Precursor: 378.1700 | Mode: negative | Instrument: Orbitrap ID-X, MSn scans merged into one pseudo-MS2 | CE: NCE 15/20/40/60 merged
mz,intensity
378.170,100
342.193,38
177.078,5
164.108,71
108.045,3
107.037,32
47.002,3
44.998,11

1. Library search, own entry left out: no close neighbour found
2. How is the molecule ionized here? [M+Cl]-
3. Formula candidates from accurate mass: C14H30FNO7 (-0.1 ppm), C18H25N5O2 (-0.7 ppm), C18H33NOS2 (+0.7 ppm), C10H27ClFN9O (-1.5 ppm), C13H26ClN9 (+1.8 ppm); 14 CHNOPSFCl formulas within 5 ppm
4. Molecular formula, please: C18H25N5O2
5. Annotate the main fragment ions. 342.193 C18H24N5O2-; 177.078 C8H9N4O-; 164.108 C10H14NO-
6. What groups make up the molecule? urea, benzene ring
7. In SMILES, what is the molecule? N(C(=O)Nc1cccc(OCC(C)C)c1)C1CCc2nc(C)nn2C1
